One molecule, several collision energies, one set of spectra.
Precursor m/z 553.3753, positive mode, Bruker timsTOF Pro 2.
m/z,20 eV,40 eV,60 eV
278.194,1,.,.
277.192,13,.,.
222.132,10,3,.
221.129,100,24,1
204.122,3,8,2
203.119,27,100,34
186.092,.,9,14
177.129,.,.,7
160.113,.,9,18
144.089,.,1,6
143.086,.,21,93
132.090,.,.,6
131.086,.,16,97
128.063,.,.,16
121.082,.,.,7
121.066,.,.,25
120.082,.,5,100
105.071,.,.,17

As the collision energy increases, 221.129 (C12H17N2O2+) gives way to 120.082 (C8H10N+) as the dominant ion.
Anyone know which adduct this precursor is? [2M+H]+
Annotate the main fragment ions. 277.192 C16H25N2O2+; 221.129 C12H17N2O2+; 203.119 C12H15N2O+; 186.092 C12H12NO+; 160.113 C11H14N+; 143.086 C11H11+; 131.086 C10H11+; 128.063 C10H8+
Top-ranked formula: C16H24N2O2
Structure, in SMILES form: C=CCNC(=O)NCc1cccc(COC(C)(C)C)c1
